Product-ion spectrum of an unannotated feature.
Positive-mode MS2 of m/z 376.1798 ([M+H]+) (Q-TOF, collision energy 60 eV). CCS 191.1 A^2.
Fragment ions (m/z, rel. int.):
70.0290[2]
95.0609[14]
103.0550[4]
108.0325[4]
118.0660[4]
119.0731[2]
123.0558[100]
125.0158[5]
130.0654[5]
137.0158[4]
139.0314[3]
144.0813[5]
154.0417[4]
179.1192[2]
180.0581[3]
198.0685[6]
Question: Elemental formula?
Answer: C20H26ClN3O2
Question: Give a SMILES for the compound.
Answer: CCc1c(C(=O)N2CCOC(c3ccccc3Cl)C2)cnn1CC(C)C
